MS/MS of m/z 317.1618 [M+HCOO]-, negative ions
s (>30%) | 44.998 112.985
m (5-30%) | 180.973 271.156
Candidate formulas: C15H20N4O (-0.4 ppm), C15H28S2 (+1.3 ppm), C7H22ClFN8 (-1.5 ppm), C10H20F4N4 (+4.4 ppm), C14H24O5 (+4.5 ppm); 6 CHNOPSFCl formulas within 5 ppm. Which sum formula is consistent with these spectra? C15H20N4O. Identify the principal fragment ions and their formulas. 271.156 C15H19N4O-. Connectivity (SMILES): c1ccccc1-c1nn(C)cc1NC(=O)NC(C)(C)C. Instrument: Orbitrap ID-X. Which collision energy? NCE 15.
